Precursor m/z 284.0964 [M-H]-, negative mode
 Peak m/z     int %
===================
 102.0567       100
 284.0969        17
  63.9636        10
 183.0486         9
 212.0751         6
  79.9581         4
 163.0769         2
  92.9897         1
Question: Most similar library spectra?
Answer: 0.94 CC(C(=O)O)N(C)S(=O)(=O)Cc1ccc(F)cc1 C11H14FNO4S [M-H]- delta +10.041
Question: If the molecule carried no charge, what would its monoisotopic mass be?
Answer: 285.1035
Question: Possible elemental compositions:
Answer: C13H19NO4S (+0.7 ppm), C9H18F2N3O3P (-6.0 ppm), C9H12F5N5 (+8.4 ppm), C12H22Cl2FNO (-9.0 ppm), C11H18F3NO2S (+9.3 ppm); 28 CHNOPSFCl formulas within 10 ppm
Question: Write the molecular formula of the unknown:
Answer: C13H19NO4S
Question: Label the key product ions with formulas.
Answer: 183.0486 C9H11O2S-; 102.0567 C4H8NO2-; 63.9636 O2S-
Question: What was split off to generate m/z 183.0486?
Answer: C4H7NO2
Question: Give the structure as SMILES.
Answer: CCc1ccc(CS(=O)(=O)N(C)C(C)C(=O)O)cc1
Question: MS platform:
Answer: Bruker timsTOF Pro 2
Question: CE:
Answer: stepped 20/40/60 eV
Question: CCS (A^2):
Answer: 167.5
